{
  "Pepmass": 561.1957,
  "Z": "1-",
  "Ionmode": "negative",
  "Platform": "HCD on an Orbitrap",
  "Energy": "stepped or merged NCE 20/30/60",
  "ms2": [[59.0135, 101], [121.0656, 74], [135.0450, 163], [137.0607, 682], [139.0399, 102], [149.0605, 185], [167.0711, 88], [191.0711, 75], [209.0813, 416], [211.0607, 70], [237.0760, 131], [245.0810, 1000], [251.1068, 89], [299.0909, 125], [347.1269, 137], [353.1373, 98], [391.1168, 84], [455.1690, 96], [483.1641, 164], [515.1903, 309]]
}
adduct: [M+HCOO]-
neutral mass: 516.1995
formula: C27H32O10
diagnostic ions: 59.0135 = acetate or sugar cross-ring ion
np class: Terpenoids; Triterpenoids
smiles: COC(=O)C(O)C1C2(C)CC3(O)C(C(=O)C2O)C24OC25CC(=O)OC(c2ccoc2)C5(C)CCC4C13C
